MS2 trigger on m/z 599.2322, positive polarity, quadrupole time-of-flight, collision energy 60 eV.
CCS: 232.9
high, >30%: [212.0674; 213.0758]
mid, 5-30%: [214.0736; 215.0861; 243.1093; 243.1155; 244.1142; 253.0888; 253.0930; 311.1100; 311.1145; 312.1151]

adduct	[2M+Na]+
formula	C14H16N4O3
smiles	COc1ccccc1N1CCC(n2cc(CO)nn2)C1=O
